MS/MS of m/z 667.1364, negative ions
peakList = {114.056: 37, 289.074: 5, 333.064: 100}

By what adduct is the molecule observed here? [2M-H]-. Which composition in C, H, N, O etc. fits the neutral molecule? C16H15ClN2O4. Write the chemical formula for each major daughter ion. 333.064 C16H14ClN2O4-; 289.074 C15H14ClN2O2-; 114.056 C5H8NO2-. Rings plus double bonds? 10. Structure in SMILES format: c1(CC(=O)N2CCC(C(=O)O)C2)coc(-c2ccc(Cl)cc2)n1. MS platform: Bruker timsTOF Pro 2. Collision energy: stepped 20/40/60 eV. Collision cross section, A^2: 242.9.
